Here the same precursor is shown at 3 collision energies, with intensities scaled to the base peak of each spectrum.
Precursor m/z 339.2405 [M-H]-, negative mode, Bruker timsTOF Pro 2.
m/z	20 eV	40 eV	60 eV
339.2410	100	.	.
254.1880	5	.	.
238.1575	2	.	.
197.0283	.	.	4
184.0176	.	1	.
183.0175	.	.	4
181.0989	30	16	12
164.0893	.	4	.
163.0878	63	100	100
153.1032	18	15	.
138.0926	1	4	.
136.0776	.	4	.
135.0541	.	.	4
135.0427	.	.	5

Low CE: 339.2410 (C17H31N4O3-) most intense. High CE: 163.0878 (C9H11N2O-) most intense.
FORMULA	C17H32N4O3
SMILES	CCCNC(=O)NC(=O)CNC1(C(=O)N(CC)CC)CCCCC1
